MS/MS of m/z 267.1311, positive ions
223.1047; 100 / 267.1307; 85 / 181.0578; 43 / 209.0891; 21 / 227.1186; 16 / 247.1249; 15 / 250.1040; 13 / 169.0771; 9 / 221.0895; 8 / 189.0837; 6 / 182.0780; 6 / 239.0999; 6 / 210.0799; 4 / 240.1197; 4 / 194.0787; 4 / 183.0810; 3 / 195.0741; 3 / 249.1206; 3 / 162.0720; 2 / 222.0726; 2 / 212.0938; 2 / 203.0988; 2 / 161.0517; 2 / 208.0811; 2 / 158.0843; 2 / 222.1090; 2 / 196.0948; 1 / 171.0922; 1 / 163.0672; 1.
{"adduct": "[M+H]+", "formula": "C14H16F2N2O", "precursor_ion": "C14H17F2N2O+", "fragments": "223.1047 C12H13F2N2+, 209.0891 C11H11F2N2+, 181.0578 C9H7F2N2+", "rdbe": "7", "groups": "aniline nitrogen; nitrile; benzene ring", "smiles": "CC1CN(c2cccc(C(F)F)c2C#N)CCCO1", "instrument": "Bruker timsTOF Pro 2", "collision_energy": "20 eV", "ccs": "156.6"}
